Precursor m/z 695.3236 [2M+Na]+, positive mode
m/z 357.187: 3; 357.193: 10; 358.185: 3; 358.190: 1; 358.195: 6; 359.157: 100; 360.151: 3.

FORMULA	C17H24N2O5
PRECURSOR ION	C34H48N4NaO10+
RDBE	7
INSTRUMENT	Bruker timsTOF Pro 2
COLLISION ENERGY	20 eV
